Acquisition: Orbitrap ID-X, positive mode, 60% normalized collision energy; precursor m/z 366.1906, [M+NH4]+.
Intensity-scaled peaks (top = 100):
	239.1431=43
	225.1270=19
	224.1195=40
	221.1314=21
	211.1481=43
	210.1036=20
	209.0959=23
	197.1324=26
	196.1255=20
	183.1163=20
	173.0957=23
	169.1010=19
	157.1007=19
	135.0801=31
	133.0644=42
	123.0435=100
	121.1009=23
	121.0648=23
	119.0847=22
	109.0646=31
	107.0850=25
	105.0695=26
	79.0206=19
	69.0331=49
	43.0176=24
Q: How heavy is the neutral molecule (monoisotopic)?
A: 348.1573
Q: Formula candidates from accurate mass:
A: C19H24O6 (-1.5 ppm), C20H25FO2S (+2.4 ppm), C8H17F5N10 (+2.9 ppm), C16H25FO7 (-4.8 ppm); 31 CHNOPSFCl formulas within 5 ppm
Q: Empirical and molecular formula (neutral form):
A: C19H24O6
Q: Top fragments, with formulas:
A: 239.1431 C17H19O+; 123.0435 C7H7O2+; 69.0331 C4H5O+
Q: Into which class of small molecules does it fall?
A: Steroid lactones
Q: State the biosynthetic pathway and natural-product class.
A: Terpenoids > Triterpenoids
Q: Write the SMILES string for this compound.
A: C1(=O)C=C(C)C2CC(=O)C3(C)C4C(=O)OC(C4C)C(O)C3C2(C)C1O
Q: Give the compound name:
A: Eurycomalactone
